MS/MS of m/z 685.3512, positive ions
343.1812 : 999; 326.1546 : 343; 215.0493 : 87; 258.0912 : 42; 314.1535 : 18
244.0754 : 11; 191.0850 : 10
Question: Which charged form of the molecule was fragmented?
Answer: [2M+H]+
Question: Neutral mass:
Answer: 342.1726
Question: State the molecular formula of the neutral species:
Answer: C15H26N4O3S
Question: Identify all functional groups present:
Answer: primary amine; sulfonamide; piperidine; pyrazole
Question: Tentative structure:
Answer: CC1CCCN(S(=O)(=O)c2cnn(C3CCOCC3)c2)C1CN
Question: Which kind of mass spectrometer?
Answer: Bruker timsTOF Pro 2
Question: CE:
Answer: stepped 20/40/60 eV
Question: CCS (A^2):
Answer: 275.0
